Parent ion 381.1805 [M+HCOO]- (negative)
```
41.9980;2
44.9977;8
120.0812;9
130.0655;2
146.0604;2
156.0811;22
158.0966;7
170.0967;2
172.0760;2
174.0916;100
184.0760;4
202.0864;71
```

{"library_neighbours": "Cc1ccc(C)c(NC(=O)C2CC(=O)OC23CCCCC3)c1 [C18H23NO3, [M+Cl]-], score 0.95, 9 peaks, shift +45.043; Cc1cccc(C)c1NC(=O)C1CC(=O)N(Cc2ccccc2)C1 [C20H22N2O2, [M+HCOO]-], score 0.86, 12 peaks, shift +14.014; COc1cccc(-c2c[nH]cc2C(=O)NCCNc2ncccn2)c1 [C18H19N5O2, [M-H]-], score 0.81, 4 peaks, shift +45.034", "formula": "C21H24N2O2", "rdbe": "11", "smiles": "c1(C)cc(C)ccc1N1CC(C(=O)Nc2ccc(C)cc2C)CC1=O", "instrument": "Orbitrap ID-X", "collision_energy": "NCE 60%"}
